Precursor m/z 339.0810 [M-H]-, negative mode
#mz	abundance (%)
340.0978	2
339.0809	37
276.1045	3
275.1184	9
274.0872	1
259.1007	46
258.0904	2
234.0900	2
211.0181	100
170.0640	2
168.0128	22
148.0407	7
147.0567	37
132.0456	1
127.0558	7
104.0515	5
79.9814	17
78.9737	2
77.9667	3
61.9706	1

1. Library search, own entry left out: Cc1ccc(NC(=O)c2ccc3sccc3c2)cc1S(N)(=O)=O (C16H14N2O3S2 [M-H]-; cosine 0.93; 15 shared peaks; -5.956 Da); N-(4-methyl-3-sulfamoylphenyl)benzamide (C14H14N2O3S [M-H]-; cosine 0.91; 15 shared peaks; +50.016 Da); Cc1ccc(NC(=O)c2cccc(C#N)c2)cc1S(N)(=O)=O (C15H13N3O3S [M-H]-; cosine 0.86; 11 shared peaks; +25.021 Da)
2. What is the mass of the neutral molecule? 340.0882
3. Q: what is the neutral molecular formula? C18H16N2O3S
4. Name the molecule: N-(4-methyl-3-sulfamoylphenyl)naphthalene-2-carboxamide
5. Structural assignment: Cc1ccc(NC(=O)c2ccc3ccccc3c2)cc1S(N)(=O)=O
6. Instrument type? Bruker timsTOF Pro 2
7. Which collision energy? 40 eV
8. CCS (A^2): 184.5
